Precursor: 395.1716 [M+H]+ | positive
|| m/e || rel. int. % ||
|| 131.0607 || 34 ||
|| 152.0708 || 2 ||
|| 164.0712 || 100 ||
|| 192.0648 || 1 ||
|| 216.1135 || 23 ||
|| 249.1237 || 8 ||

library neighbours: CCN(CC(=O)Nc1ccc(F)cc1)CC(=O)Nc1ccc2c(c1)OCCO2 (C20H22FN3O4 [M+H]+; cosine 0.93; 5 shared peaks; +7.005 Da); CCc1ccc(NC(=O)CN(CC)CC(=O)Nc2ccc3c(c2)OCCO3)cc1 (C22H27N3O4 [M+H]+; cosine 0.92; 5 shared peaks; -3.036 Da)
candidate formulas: C21H22N4O4 (+0.6 ppm), C24H21F3N2 (-3.4 ppm), C9H25F3N10S2 (-3.5 ppm), C17H28ClFN2O5 (-7.0 ppm); 117 CHNOPSFCl formulas within 10 ppm
formula: C21H22N4O4
precursor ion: C21H23N4O4+
fragments: 216.1135 C12H14N3O+, 164.0712 C9H10NO2+, 131.0607 C8H7N2+
rdbe: 13
smiles: CCN(CC(=O)Nc1cccc(C#N)c1)CC(=O)Nc1ccc2c(c1)OCCO2
instrument: Bruker timsTOF Pro 2
collision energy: 40 eV
ccs: 203.6
